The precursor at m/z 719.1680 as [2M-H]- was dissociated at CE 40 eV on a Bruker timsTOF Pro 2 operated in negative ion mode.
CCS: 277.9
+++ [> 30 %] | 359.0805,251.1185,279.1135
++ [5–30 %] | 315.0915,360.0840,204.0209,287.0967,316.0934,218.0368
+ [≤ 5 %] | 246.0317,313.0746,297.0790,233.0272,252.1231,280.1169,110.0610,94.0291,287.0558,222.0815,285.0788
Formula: C18H17ClN2O4
Fragments: 359.0805 C18H16ClN2O4-, 279.1135 C17H15N2O2-, 251.1185 C16H15N2O-
Smiles: CC(C(=O)O)N(C(=O)c1ccc(Oc2ccncc2)c(Cl)c1)C1CC1
